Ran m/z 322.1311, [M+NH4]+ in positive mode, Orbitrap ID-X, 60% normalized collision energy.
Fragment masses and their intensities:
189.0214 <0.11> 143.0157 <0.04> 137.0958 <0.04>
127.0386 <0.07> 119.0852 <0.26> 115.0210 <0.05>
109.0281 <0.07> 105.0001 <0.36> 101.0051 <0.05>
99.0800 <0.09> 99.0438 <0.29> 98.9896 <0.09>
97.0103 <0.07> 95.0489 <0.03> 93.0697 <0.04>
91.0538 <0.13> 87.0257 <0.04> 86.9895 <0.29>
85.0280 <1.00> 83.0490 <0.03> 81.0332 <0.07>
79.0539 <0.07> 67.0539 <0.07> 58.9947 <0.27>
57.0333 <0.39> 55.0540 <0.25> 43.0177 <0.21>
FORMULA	C13H20O6S
GROUPS	carboxylic acid, lactone, ketone, alcohol, thioether
SMILES	C1CC(=O)OC(C)CCC(=O)CC1SCC(O)C(=O)O
